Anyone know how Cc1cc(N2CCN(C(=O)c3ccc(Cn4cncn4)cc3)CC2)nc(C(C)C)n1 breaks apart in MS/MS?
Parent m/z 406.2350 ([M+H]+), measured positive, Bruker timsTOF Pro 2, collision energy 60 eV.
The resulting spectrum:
(255.124,31) C14H15N4O+
(219.160,16) C12H19N4+
(190.134,20) C11H16N3+
(186.067,100) C10H8N3O+
(178.134,25) C10H16N3+
(176.117,27) C10H14N3+
(164.119,34) C9H14N3+
(162.103,14) C9H12N3+
(158.072,21) C9H8N3+
(152.119,16) C8H14N3+
(131.061,15) C8H7N2+
(119.049,18) C8H7O+
(105.034,23) C7H5O+
(104.050,27) C7H6N+
(91.054,24) C7H7+
(89.039,41) C7H5+
